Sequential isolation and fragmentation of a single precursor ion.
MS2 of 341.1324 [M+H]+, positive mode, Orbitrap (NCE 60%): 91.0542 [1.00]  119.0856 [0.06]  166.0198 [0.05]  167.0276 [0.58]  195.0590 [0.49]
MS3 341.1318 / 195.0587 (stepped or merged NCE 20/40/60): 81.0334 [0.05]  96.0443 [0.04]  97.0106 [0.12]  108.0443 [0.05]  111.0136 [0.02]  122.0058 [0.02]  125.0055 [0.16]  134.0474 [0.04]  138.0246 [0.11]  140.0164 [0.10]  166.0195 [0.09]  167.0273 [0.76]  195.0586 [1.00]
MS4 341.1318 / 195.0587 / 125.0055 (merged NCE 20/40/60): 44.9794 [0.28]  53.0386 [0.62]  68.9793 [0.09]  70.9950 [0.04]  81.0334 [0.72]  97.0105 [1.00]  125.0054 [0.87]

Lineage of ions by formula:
C19H21N2O2S+, minus C10H10O gives C9H11N2OS+
- Which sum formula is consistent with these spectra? C19H20N2O2S
- Write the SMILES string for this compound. CCOc1ccc2nc(NC(=O)C(CC)c3ccccc3)sc2c1
